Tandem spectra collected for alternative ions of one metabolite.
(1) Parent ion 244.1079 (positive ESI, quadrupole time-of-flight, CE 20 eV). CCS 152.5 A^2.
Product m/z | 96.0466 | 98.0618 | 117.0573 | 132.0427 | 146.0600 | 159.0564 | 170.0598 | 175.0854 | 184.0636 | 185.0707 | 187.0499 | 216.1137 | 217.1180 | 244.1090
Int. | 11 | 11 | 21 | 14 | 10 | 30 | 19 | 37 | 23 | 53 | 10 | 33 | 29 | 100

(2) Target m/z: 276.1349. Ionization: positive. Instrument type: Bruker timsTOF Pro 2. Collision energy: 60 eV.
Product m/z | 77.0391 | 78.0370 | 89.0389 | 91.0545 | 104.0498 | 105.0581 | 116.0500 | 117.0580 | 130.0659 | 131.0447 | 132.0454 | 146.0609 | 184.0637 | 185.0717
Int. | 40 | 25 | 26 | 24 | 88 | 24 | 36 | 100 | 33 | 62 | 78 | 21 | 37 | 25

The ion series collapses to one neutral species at 275.1268 from 244.1079 as [M+H-CH3OH]+; 275.1276 from 276.1349 as [M+H]+.
1. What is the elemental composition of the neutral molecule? C14H17N3O3
2. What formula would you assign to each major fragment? from the [M+H-CH3OH]+ precursor, 216.1137 C12H14N3O+; 185.0707 C11H9N2O+; 184.0636 C11H8N2O+; 175.0854 C10H11N2O+; 159.0564 C9H7N2O+
3. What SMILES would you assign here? C1(Nc2ccc3oc(COC)nc3c2)CCN(C)C1=O
